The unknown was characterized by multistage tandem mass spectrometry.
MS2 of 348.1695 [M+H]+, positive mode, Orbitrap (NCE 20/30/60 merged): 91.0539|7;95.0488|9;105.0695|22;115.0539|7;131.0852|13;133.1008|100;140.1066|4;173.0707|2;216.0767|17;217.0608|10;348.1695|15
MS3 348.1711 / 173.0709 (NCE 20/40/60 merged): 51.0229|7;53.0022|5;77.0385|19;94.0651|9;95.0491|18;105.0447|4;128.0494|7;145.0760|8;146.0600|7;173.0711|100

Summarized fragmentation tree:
C21H22N3O2+, minus C11H13NO gives C10H9N2O+
MolecularFormula:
C21H21N3O2
Inferred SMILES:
Cc1cc(C)cc(C(C)NC(=O)c2ccc(=O)n(-c3ccccc3)n2)c1
